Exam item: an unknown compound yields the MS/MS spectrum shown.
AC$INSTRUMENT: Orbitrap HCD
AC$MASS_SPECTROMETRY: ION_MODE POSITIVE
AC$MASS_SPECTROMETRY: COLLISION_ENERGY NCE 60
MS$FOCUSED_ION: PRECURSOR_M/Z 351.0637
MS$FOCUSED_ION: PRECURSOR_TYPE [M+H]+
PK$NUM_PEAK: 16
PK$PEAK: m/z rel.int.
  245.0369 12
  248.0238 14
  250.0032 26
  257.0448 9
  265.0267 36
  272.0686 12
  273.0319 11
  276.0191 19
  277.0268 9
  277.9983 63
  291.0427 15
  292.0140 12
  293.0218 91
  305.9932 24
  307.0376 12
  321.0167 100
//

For [M+H]+ the neutral molecule weighs 351.0637 - 1.0073 = 350.0564.
Accurate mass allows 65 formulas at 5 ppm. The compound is C17H15ClO6 (+2.0 ppm, 10 rings plus double bonds).
Explained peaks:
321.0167 C15H10ClO6+, loss of C2H6
293.0218 C14H10ClO5+, loss of C3H6O
291.0427 C15H12ClO4+, loss of C2H4O2
277.9983 C13H7ClO5+, loss of C4H9O
276.0191 C14H9ClO4+, loss of C3H7O2
272.0686 C15H12O5+, loss of C2H4ClO
265.0267 C13H10ClO4+, loss of C4H6O2
250.0032 C12H7ClO4+, loss of C5H9O2
248.0238 C13H9ClO3+, loss of C4H7O3
Cleavage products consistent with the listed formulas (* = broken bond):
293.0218 *C(=O)C=C(C)C1(*)Oc2c(Cl)c(OC)cc(OC)c2C1=O
265.0267 *C=C(C)C1(*)Oc2c(Cl)c(OC)cc(OC)c2C1=O
How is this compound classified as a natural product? Polyketides / Aromatic polyketides
Organisms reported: Penicillium concentricum
Identification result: Dehydrogriseofulvin (C17H15ClO6) with SMILES COC1=CC(=O)C=C(C)C12Oc1c(Cl)c(OC)cc(OC)c1C2=O.
